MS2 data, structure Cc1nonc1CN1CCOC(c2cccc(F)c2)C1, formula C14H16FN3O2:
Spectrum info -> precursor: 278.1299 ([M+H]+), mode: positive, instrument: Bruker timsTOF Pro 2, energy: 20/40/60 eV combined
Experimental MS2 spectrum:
s, >30%: 148.057	150.072	181.091	194.098	221.109	278.131. m, 5-30%: 133.046	135.050.
